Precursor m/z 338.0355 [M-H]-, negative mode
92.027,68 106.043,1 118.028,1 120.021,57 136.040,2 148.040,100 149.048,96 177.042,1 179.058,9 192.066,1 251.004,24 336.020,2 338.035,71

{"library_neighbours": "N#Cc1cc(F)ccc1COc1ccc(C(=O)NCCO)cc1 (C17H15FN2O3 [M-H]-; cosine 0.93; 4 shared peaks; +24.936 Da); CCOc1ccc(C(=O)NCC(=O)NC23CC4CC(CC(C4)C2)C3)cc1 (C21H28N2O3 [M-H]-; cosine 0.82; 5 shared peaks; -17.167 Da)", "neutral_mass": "339.0429", "candidate_formulas": "C13H3F2N9O (-0.3 ppm), C16H15Cl2NO3 (-0.4 ppm), C15H12ClF2N3S (+5.7 ppm); 106 CHNOPSFCl formulas within 10 ppm", "formula": "C16H15Cl2NO3", "fragments": "251.004 C13H9Cl2O-; 179.058 C9H9NO3-; 149.048 C8H7NO2-; 148.040 C8H6NO2-", "smiles": "c1cc(C(=O)NCCO)ccc1OCc1ccc(Cl)c(Cl)c1", "instrument": "Bruker timsTOF Pro 2", "collision_energy": "stepped 20/40/60 eV", "ccs": "188.7"}
